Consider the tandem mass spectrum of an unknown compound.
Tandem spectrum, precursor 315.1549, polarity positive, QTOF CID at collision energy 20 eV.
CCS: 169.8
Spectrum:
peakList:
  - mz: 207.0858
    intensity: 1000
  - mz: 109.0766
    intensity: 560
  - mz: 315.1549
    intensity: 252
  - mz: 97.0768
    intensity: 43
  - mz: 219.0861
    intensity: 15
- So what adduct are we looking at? [M+H]+
- Anyone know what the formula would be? C13H17F3N6
- Canonical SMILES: Cc1nc(CNc2nc(N(C)C)cc(C(F)(F)F)n2)[nH]c1C
- Name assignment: N2-[(4,5-dimethyl-1H-imidazol-2-yl)methyl]-N4,N4-dimethyl-6-(trifluoromethyl)pyrimidine-2,4-diamine
